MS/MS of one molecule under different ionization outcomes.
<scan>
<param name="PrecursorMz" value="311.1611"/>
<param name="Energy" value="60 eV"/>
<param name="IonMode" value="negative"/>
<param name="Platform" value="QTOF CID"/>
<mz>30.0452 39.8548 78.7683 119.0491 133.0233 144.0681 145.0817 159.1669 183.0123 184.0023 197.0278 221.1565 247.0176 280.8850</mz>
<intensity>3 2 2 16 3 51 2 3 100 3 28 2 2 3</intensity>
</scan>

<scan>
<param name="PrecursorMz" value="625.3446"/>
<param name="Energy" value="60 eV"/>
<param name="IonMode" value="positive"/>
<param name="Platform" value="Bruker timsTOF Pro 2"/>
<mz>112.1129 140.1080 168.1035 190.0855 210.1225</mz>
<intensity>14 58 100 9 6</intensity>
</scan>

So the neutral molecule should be 312.1684 from 311.1611 as [M-H]-; 312.1687 from 625.3446 as [2M+H]+.
formula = C15H24N2O5
fragments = from the [M-H]- precursor, 144.0681 C6H10NO3-
smiles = C1CCCCCN(CC(=O)N2CCOCC2CC(=O)O)C1=O
